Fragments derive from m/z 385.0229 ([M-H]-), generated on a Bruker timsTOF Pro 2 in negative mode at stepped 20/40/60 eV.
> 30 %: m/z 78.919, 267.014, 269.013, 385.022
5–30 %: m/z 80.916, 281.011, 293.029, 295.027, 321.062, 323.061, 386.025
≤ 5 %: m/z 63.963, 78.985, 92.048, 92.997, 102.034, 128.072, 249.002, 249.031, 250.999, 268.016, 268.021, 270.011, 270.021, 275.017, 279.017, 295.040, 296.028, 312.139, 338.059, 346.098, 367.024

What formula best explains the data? C15H19BrN2O3S. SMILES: Brc1ccc(C2(NC(=O)CN3CCS(=O)(=O)CC3)CC2)cc1. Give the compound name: N-[1-(4-bromophenyl)cyclopropyl]-2-(1,1-dioxo-1lambda6-thiomorpholin-4-yl)acetamide.
